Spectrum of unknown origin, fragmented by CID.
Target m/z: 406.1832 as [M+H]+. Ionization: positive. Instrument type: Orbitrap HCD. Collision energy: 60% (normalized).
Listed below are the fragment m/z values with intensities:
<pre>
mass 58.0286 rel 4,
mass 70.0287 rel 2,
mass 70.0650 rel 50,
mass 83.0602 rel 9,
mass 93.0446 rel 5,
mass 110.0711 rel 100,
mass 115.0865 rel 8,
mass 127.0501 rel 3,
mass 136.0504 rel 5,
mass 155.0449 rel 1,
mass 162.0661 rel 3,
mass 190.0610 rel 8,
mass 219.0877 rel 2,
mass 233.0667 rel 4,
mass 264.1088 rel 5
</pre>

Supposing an [M+H]+ ion, M works out to 406.1832 - 1.0073 = 405.1759 Da.
We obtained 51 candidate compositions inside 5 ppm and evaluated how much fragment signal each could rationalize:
C15H25F2N7O2S +0.2 ppm, 100%
C17H23N7O5 -0.4 ppm, 100%
C17H31N3O4S2 +0.8 ppm, 95%
C16H29FN5O2PS -1.1 ppm, 100%
C17H29ClFN5OS -1.5 ppm, 96%
Equal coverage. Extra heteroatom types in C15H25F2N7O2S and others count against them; C17H23N7O5 stands (-0.4 ppm, RDBE 10).
Fragments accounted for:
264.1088 C11H14N5O3+, loss of C6H10N2O2
190.0610 C9H8N3O2+, loss of C8H16N4O3
115.0865 C5H11N2O+, loss of C12H13N5O4
110.0711 C5H8N3+, loss of C12H16N4O5; histidine immonium
93.0446 C5H5N2+, loss of C12H19N5O5
83.0602 C4H7N2+, loss of C13H17N5O5
70.0650 C4H8N+, loss of C13H16N6O5; pyrrolinium (proline/pyrrolidine immonium)
Our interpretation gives Taltirelin (C17H23N7O5): CN1C(=O)CC(C(=O)NC(Cc2cnc[nH]2)C(=O)N2CCCC2C(N)=O)NC1=O
State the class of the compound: Organic acids and derivatives > Carboxylic acids and derivatives > Amino acids, peptides, and analogues
